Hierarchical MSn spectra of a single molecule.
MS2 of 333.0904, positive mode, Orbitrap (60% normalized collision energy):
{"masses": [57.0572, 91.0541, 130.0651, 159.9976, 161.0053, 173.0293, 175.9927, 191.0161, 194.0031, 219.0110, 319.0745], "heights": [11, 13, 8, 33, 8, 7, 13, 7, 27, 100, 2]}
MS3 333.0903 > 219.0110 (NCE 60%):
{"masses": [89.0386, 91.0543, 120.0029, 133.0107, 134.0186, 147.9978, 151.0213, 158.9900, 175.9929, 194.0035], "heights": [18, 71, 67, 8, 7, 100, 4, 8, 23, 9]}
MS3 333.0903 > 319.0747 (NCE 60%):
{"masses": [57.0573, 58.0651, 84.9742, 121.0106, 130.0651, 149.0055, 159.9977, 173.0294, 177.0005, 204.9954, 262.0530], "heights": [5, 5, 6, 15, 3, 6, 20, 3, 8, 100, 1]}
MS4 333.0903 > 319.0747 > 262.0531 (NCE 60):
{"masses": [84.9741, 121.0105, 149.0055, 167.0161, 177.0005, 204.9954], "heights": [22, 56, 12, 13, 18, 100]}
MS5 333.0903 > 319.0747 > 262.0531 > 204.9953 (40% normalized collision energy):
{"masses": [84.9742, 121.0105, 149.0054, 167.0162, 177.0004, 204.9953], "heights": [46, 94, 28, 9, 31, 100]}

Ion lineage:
C16H17N2O4S+ -(C5H10N2O)-> C11H7O3S+
C16H17N2O4S+ -(CH2)-> C15H15N2O4S+ -(C2H3NO)-> C13H12NO3S+ -(C3H7N)-> C10H5O3S+
Precursor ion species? [M+H]+
What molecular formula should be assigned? C16H16N2O4S
Any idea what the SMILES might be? COC(=O)c1cccc2sc(C(=O)N3CC(=O)NC(C)C3)cc12
